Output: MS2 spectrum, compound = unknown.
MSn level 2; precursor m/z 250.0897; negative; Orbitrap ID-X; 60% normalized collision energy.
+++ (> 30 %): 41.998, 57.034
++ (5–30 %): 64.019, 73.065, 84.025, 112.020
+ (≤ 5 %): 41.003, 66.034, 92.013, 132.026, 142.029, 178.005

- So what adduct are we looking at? [M-H]-
- Parent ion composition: C10H14F2NO4-
- Formula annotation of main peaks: 64.019 C4H2N-; 57.034 C3H5O-; 41.998 CNO-
- Which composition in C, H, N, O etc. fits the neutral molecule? C10H15F2NO4
- Substructures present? carboxylic acid, carbamate
- Structure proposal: CC(C)(C)OC(=O)NCC1C(C(=O)O)C1(F)F
